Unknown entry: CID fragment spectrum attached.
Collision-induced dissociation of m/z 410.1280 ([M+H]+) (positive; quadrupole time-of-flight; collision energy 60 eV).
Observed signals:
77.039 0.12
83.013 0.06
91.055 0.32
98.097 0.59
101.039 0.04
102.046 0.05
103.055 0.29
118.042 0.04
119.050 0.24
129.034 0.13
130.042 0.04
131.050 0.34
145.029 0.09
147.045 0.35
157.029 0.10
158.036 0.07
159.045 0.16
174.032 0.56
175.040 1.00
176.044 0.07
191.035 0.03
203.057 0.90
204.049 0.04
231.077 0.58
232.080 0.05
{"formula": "C19H23NO7S", "smiles": "c12cc(S(=O)(=O)N3CCCCCC3C(=O)O)ccc1oc(C(=O)OCC)c2C"}
